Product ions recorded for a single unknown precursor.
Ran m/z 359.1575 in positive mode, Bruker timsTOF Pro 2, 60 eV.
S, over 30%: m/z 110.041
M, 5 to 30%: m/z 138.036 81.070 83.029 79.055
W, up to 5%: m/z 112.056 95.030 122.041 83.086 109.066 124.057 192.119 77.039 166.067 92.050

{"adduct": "[M+H]+", "formula": "C20H20F2N2O2", "smiles": "O=C(Nc1ccc(F)cc1)C1CCC(C(=O)Nc2ccc(F)cc2)CC1"}
